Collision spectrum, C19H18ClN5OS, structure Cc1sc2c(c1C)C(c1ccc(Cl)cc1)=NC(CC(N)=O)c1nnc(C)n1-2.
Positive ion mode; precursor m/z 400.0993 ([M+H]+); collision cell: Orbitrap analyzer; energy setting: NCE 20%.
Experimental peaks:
m/e & norm. int. & assignment \\
400.0998 & 1.00 & C19H19ClN5OS+ \\
383.0732 & 0.96 & C19H16ClN4OS+ \\
359.0615 & 0.18 &  \\
355.0769 & 0.05 & C18H16ClN4S+ \\
342.0706 & 0.07 &  \\
341.0623 & 0.08 & C17H14ClN4S+ \\
340.0657 & 0.02 &  \\
246.0702 & 0.03 & C12H12N3OS+ \\
